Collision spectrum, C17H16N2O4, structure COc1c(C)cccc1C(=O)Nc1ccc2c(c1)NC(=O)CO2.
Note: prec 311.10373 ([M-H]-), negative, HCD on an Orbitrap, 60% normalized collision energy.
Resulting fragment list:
**STRONG [above 30% of base peak]** 41.99793 [CNO-] 134.04746 [C7H6N2O-] 148.02655 [C7H4N2O2-] 161.03429 [C8H5N2O2-]
**MEDIUM [5-30%]** 94.02902 121.03975 [C6H5N2O-] 132.03162 133.03963 [C7H5N2O-] 159.01889 [C8H3N2O2-] 189.02896 [C9H5N2O3-] 267.07529 [C15H11N2O3-]
